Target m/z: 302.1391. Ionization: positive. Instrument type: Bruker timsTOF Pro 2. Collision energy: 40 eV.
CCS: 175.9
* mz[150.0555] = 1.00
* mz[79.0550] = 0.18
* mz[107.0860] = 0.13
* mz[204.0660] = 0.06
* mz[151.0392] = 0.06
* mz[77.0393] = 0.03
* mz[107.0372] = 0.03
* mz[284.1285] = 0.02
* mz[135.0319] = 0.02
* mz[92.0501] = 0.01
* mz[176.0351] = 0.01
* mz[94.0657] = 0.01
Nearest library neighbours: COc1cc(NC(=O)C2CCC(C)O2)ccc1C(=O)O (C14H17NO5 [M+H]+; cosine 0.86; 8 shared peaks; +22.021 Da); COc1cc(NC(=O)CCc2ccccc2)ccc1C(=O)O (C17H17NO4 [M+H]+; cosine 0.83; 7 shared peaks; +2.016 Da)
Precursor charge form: [M+H]+
Empirical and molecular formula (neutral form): C17H19NO4
Which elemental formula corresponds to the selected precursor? C17H20NO4+
Which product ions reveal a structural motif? 77.0393 = phenyl
Structure, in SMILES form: c1cc(C(=O)O)c(OC)cc1NC(=O)C1CC2C=CC1CC2
Which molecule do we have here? rac-4-[(1R,2R,4R)-bicyclo[2.2.2]oct-5-ene-2-amido]-2-methoxybenzoic acid
